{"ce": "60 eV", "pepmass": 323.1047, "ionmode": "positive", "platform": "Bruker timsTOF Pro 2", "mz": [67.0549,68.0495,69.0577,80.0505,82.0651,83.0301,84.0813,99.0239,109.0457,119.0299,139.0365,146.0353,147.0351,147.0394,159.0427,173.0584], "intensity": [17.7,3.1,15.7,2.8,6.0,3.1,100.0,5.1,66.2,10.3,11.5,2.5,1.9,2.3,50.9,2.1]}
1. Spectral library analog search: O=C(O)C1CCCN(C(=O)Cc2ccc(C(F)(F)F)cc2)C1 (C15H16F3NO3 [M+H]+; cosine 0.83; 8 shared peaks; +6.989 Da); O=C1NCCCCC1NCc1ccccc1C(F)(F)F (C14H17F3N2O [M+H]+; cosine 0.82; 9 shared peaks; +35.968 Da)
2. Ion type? [M+H]+
3. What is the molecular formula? C13H17F3N2O2S
4. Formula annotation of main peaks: 159.0427 C8H6F3+; 84.0813 C5H10N+; 82.0651 C5H8N+; 69.0577 C4H7N+; 68.0495 C4H6N+; 67.0549 C5H7+
5. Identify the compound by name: N-(2-amino-1-cyclopropylethyl)-4-methyl-3-(trifluoromethyl)benzene-1-sulfonamide
6. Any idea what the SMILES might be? Cc1ccc(S(=O)(=O)NC(CN)C2CC2)cc1C(F)(F)F
